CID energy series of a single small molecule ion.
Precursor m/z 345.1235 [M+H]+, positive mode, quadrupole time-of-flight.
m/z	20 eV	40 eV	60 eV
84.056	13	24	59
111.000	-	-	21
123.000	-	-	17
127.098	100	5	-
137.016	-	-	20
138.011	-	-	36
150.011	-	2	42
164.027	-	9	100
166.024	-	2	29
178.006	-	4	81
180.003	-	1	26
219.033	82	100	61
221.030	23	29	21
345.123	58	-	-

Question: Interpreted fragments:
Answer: 219.033 C11H8ClN2O+, 127.098 C5H11N4+, 111.000 C6H4Cl+, 84.056 C3H6N3+
Question: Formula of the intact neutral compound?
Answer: C16H17ClN6O
Question: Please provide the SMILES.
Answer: Cc1[nH]c(-c2cccc(Cl)c2)nc1C(=O)N(C)Cc1ncnn1C
